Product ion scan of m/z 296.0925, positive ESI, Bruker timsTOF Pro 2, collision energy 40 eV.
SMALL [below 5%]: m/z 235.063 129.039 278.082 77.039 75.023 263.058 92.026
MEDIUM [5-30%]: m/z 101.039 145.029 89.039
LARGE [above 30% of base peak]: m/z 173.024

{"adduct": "[M+H]+", "formula": "C17H13NO4", "smiles": "COc1cccc(NC(=O)c2cc3ccccc3oc2=O)c1"}
